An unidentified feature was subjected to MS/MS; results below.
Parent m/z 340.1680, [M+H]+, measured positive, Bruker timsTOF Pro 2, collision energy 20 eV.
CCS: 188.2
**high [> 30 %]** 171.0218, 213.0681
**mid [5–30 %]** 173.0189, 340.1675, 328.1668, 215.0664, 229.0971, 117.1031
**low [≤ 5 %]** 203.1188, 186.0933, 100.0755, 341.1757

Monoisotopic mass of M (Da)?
339.1601
MS2 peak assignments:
328.1668 C17H27ClNO3+; 213.0681 C11H14ClO2+; 171.0218 C8H8ClO2+
What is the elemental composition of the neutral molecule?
C18H26ClNO3
Compute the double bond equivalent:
6
Proposed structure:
CCCOc1c(Cl)cc(CN2CC(C3CCOC3)C2)cc1OC
